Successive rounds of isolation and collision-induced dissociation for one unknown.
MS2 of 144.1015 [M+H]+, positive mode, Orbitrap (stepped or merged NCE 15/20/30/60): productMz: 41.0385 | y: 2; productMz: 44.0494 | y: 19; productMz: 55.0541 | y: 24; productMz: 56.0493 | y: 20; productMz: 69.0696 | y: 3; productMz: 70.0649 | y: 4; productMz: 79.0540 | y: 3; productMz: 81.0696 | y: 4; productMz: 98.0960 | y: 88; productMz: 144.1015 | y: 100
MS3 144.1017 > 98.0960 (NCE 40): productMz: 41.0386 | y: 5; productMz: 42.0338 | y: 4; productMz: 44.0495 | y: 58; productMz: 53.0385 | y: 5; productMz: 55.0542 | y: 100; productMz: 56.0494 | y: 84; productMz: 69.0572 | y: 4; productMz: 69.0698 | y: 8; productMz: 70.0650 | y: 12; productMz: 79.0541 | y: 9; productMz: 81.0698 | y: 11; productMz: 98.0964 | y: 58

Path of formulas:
C7H14NO2+ -(CH2O2)-> C6H12N+
- What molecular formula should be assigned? C7H13NO2
- Which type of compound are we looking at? Organic acids and derivatives / Carboxylic acids and derivatives
- Structure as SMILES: O=C(O)C1CCCCCN1
- Assigned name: azepane-2-carboxylic acid
